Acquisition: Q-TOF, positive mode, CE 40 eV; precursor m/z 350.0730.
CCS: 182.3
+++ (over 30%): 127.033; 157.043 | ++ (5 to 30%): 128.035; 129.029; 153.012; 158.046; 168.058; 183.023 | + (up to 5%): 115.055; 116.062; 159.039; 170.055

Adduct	[M+H]+
Formula	C16H16ClN3O2S
Smiles	C1CC1(NC(=O)Nc1nc2c(s1)COCC2)c1cccc(Cl)c1
